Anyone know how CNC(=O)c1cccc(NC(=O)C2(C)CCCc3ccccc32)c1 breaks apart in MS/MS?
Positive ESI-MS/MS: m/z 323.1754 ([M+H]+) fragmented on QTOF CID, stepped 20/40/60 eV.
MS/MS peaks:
m/z 91.055;119 [C7H7+] 94.066;21 [C6H8N+] 105.070;85 [C8H9+] 115.055;57 [C9H7+] 116.062;33 [C9H8+] 117.071;218 [C9H9+] 128.062;24 [C10H8+] 129.070;31 [C10H9+] 130.078;80 [C10H10+] 143.086;55 [C11H11+] 145.102;858 [C11H13+] 151.088;29 [C8H11N2O+] 266.155;23 [C18H20NO+] 292.135;999 [C19H18NO2+] 323.176;638 [C20H23N2O2+].
Ion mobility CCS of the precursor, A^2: 186.7
